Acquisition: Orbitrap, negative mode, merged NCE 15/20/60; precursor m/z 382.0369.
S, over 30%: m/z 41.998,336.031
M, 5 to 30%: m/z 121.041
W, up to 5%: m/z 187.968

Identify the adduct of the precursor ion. [M+HCOO]-. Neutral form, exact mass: 337.0385. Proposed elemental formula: C15H13Cl2N3O2. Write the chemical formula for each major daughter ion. 336.031 C15H12Cl2N3O2-, 187.968 C7H4Cl2NO-, 121.041 C6H5N2O-, 41.998 CNO-. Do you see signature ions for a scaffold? 41.998 = cyanate. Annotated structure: O=C(NCCNC(=O)c1ccc(Cl)c(Cl)c1)c1ccncc1.
